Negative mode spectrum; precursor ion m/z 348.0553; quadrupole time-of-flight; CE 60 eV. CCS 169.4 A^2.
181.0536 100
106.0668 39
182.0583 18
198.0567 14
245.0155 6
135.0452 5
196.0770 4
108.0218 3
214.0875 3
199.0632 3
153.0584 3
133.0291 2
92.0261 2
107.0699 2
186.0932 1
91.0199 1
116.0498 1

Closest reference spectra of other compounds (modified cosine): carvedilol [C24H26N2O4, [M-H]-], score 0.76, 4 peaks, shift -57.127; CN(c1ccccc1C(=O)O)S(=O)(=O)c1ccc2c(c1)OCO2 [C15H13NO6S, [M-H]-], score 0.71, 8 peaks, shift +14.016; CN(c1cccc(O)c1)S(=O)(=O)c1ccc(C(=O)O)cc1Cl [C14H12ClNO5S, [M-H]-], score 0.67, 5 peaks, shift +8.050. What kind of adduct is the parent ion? [M-H]-. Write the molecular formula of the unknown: C16H15NO6S. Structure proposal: CN(c1ccccc1C(=O)O)S(=O)(=O)c1cccc2c1OCCO2.
